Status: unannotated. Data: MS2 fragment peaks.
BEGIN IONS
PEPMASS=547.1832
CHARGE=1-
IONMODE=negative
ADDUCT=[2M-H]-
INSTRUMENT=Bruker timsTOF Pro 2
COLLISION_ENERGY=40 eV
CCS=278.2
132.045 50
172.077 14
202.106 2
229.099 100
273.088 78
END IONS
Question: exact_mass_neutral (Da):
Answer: 274.0954
Question: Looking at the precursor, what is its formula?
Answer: C28H27N4O8-
Question: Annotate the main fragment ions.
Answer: 273.088 C14H13N2O4-; 229.099 C13H13N2O2-; 132.045 C8H6NO-
Question: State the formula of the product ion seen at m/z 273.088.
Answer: C14H13N2O4-
Question: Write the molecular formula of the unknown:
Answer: C14H14N2O4
Question: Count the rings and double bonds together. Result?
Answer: 9
Question: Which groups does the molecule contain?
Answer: carboxylic acid, amide, pyridine, pyrrolidine, furan
Question: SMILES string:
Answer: Cc1ccc2oc(C(=O)N3CCCC3C(=O)O)cc2n1
